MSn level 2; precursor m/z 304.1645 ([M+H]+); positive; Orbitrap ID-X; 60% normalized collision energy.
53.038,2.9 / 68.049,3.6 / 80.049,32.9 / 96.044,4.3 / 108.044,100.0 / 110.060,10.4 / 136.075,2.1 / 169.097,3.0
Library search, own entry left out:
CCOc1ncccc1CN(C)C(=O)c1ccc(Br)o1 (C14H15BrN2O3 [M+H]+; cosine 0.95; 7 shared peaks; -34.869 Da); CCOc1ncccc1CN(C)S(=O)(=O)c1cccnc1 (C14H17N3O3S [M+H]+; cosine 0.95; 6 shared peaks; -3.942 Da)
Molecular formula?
C16H21N3O3
What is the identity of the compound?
2-(3,5-DIMETHYL-1,2-OXAZOL-4-YL)-N-[(2-ETHOXYPYRIDIN-3-YL)METHYL]-N-METHYLACETAMIDE
What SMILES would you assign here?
CCOc1ncccc1CN(C)C(=O)Cc1c(C)noc1C
